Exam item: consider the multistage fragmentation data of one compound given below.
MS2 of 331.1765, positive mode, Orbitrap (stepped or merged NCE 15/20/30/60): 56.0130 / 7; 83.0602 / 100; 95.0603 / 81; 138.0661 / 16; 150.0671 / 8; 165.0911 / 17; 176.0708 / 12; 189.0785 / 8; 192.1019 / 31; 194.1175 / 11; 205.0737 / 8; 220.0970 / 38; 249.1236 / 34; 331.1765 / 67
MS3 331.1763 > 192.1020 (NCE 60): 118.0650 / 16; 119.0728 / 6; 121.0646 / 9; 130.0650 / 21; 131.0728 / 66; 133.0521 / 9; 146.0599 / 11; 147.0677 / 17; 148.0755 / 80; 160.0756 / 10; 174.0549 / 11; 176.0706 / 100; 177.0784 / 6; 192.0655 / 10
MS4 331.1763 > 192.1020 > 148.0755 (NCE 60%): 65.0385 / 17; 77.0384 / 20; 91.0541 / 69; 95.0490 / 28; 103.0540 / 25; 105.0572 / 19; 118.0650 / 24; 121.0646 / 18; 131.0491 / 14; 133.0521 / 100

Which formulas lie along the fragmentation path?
C17H23N4O3+ -(C6H9N3O)-> C11H14NO2+ -(C2H4O)-> C9H10NO+
- What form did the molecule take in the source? [M+H]+
- Which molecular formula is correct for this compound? C17H22N4O3
- Best-matching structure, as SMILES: COc1cc2c(cc1OC)CN(C(=O)NCc1cn[nH]c1C)CC2
